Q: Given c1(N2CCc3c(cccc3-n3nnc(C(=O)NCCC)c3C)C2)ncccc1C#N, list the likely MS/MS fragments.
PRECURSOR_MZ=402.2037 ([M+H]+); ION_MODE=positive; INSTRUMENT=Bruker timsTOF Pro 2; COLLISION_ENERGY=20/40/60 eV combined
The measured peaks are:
pk 120.056 146; pk 132.056 255; pk 143.074 298; pk 144.082 727; pk 154.066 178; pk 155.073 281; pk 156.079 264; pk 158.096 609; pk 168.080 250; pk 169.082 142;
pk 170.096 999; pk 184.076 436; pk 186.093 179; pk 196.076 224; pk 243.150 398; pk 255.150 368; pk 289.142 262; pk 315.124 303; pk 374.198 243; pk 402.204 631
